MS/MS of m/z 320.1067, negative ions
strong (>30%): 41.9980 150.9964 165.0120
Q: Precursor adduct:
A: [M-H]-
Q: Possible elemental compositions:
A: C18H15F4N (-0.3 ppm), C13H21FNO5P (-0.5 ppm), C15H19N3O3S (-2.3 ppm); 26 CHNOPSFCl formulas within 5 ppm
Q: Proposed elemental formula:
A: C15H19N3O3S
Q: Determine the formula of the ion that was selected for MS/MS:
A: C15H18N3O3S-
Q: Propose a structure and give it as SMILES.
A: O=C(Cn1cnc2sccc2c1=O)NCC1(O)CCCCC1
Q: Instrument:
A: Orbitrap ID-X
Q: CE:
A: 45% (normalized)
